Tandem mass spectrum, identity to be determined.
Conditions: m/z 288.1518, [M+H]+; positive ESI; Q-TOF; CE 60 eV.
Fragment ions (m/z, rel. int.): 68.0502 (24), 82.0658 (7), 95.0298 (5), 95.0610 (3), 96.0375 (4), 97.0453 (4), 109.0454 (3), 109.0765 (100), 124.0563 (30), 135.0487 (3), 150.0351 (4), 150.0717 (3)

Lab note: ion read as [M+H]+, so M = 288.1518 - 1.0073 = 287.1445 Da.
Against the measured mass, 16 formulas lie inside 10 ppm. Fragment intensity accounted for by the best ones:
C13H19F2N3O2 0.0 ppm, 98%
C16H18FN3O +3.9 ppm, 98%
C13H22FN3OS -7.8 ppm, 98%
C9H15F2N9 +9.3 ppm, 98%
Tie-break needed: C16H18FN3O = C9H15F2N9 on fragment coverage. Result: C16H18FN3O (+3.9 ppm, RDBE 9).
Sub-formulas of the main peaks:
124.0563 C7H7FN+, loss of C9H12N2O
109.0765 C6H9N2+, loss of C10H10FNO
95.0298 C6H4F+, loss of C10H15N3O
82.0658 C5H8N+, loss of C11H11FN2O
68.0502 C4H6N+, loss of C12H13FN2O
These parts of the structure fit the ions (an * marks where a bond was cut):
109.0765 *Cc1cn(C)nc1C
95.0298 *c1cccc(F)c1*
We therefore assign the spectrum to Cc1nn(C)cc1CC(=O)N1CCCc2c(F)cccc21, a compound of formula C16H18FN3O.
